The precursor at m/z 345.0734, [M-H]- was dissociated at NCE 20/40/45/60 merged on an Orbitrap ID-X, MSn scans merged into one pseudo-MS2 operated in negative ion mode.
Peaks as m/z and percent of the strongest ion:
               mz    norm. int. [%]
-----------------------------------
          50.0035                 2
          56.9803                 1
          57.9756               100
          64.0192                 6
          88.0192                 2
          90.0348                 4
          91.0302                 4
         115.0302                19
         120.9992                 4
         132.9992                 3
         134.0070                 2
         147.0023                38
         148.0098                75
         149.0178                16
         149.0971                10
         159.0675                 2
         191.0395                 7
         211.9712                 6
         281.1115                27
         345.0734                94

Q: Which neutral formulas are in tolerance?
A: C17H18N2O2S2 (-0.8 ppm), C12H21F2O5PS (-2.5 ppm), C10H21ClFN4O2PS (+3.3 ppm); 55 CHNOPSFCl formulas within 5 ppm
Q: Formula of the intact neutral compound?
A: C17H18N2O2S2
Q: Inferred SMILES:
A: Cc1cc(C)c(C)c(S(=O)(=O)Nc2ccc3ncsc3c2)c1C
